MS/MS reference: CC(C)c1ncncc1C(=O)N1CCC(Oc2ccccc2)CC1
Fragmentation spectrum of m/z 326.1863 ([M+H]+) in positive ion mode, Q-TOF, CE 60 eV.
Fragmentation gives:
67.054(445)[C5H7+] 77.039(574)[C6H5+] 79.054(487)[C6H7+] 80.049(356)[C5H6N+] 81.057(350)[C5H7N+] 82.065(438)[C5H8N+] 84.081(400)[C5H10N+] 94.065(1000)[C6H8N+] 96.081(418)[C6H10N+] 107.061(991)[C6H7N2+] 121.077(569)[C7H9N2+] 122.061(247) 123.092(247)[C7H11N2+] 124.076(211) 131.061(348)[C8H7N2+] 149.071(483)[C8H9N2O+]
